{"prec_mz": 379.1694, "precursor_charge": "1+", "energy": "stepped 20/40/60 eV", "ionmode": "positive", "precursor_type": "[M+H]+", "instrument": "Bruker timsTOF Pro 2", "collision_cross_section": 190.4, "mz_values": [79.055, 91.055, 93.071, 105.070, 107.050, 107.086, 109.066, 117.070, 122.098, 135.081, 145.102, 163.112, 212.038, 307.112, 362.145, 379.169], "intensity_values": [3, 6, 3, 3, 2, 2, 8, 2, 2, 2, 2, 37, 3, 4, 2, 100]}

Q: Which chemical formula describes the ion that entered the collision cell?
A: C19H27N2O4S+
Q: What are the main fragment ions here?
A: 307.112 C15H19N2O3S+, 163.112 C11H15O+, 109.066 C7H9O+, 105.070 C8H9+, 91.055 C7H7+
Q: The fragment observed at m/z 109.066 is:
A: C7H9O+
Q: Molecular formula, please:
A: C19H26N2O4S
Q: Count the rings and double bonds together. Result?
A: 8
Q: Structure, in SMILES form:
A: CCc1ccc(C2CCCCN2CCOc2ccc(S(N)(=O)=O)cc2)o1
